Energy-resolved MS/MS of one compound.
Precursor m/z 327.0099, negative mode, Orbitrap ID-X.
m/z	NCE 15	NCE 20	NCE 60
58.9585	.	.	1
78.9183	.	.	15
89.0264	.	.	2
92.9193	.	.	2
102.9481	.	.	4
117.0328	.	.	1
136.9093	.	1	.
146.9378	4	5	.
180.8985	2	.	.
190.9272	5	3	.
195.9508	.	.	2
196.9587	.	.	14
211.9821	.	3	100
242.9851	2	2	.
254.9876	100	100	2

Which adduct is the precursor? [M-H]-
What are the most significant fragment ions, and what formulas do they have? 254.9876 C8H8BrN4O-, 78.9183 Br-
Predicted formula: C11H13BrN4O3
Canonical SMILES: CC(C)c1nn2cnn(CCC(=O)O)c(=O)c2c1Br
Chemical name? 3-[3-bromo-4-oxo-2-(propan-2-yl)pyrazolo[1,5-d][1,2,4]triazin-5(4H)-yl]propanoic acid
